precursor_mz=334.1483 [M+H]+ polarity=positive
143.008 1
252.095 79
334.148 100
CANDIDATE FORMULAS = C18H21ClFN3 (+0.7 ppm), C14H22F2N3O2P (-2.2 ppm), C16H20FN5S (-4.0 ppm), C14H23NO8 (-4.0 ppm), C16H25F2NS2 (+4.1 ppm); 23 CHNOPSFCl formulas within 5 ppm
FORMULA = C18H21ClFN3
FRAGMENTS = 252.095 C14H16ClFN+
SMILES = Cc1cnn(C2CC3CCC(C2)N3Cc2c(F)cccc2Cl)c1
INSTRUMENT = Orbitrap ID-X
COLLISION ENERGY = 20% (normalized)
